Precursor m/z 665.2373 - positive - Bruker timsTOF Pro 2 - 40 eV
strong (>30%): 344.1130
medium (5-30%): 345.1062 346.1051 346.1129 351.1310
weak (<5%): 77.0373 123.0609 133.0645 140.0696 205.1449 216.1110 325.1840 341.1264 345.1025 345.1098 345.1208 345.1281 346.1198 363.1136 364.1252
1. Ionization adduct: [2M+Na]+
2. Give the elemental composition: C16H20ClN3O2
3. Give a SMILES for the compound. N(CC(CC)Oc1ccccc1Cl)C(=O)c1cn(C)nc1C
